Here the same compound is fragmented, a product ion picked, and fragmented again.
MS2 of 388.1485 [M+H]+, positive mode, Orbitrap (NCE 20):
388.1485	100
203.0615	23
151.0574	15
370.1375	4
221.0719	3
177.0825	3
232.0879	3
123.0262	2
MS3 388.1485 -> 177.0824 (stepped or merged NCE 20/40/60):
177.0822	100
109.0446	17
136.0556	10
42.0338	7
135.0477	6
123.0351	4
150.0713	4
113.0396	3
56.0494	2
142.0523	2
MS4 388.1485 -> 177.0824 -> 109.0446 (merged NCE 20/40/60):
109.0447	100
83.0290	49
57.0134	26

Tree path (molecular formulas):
C20H23FN3O2S+ -(C10H13NO2S)-> C10H10FN2+
Formula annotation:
C20H22FN3O2S
Structure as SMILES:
Cn1nc(-c2ccc(F)cc2)cc1C(=O)NCCC(CCO)c1cccs1
